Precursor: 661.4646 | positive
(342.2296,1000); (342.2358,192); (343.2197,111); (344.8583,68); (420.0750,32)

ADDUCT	[2M+Na]+
FORMULA	C17H29N5O
PRECURSOR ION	C34H58N10NaO2+
RDBE	6
INSTRUMENT	Bruker timsTOF Pro 2
COLLISION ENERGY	40 eV
CCS	266.5
